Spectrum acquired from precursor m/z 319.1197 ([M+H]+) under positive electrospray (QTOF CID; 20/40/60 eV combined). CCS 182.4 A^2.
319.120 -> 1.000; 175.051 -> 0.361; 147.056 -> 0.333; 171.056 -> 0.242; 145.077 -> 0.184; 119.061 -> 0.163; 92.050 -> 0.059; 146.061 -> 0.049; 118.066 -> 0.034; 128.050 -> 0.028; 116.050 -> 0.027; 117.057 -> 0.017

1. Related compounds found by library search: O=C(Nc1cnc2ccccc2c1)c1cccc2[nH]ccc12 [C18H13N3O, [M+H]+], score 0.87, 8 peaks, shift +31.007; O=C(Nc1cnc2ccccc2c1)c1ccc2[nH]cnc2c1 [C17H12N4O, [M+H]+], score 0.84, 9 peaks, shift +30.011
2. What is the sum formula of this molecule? C18H14N4O2
3. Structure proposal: Cn1c(=O)[nH]c2ccc(C(=O)Nc3cnc4ccccc4c3)cc21
